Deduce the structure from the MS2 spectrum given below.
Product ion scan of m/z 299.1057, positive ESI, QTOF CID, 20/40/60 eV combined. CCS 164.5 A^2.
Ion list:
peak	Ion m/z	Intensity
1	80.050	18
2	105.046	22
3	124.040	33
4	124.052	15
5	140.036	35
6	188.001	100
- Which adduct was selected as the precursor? [M+H-CH3OH]+
- MolecularFormula: C14H22N2O5S
- Elucidated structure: COCC1(CCNS(=O)(=O)c2cc(C(=O)O)n(C)c2)CCC1
- Molecule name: 4-({2-[1-(methoxymethyl)cyclobutyl]ethyl}sulfamoyl)-1-methyl-1H-pyrrole-2-carboxylic acid
